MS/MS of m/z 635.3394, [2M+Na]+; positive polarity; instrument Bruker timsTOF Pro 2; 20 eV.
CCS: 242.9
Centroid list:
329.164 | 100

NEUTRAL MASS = 306.1744
FORMULA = C17H23FN2O2
